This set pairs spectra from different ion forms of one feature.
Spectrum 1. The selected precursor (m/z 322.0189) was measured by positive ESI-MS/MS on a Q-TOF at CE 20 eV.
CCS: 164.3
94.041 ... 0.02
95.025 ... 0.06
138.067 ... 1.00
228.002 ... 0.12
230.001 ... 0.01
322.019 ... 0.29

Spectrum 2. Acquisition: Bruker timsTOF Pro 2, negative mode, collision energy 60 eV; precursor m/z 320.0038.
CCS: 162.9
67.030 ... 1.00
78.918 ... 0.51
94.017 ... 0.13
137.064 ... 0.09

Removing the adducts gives 321.0116 from 322.0189 as [M+H]+; 321.0111 from 320.0038 as [M-H]-.
Formula	C13H12BrN3O2
Fragments	from the [M+H]+ precursor, 228.002 C9H11BrNO+; 138.067 C6H8N3O+; 95.025 C4H3N2O+
Smiles	O=C(c1cnc[nH]1)N1CCOc2ccc(Br)cc2C1
Name	7-bromo-4-(1H-imidazole-5-carbonyl)-2,3,4,5-tetrahydro-1,4-benzoxazepine
